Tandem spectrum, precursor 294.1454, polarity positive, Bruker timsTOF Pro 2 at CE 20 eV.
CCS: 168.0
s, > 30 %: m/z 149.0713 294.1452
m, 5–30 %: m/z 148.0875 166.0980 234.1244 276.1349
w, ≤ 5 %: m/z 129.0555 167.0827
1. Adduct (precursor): [M+H]+
2. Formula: C14H19N3O4
3. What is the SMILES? Cn1nc(C(=O)NC2(CC(=O)O)CCOC2)cc1C1CC1
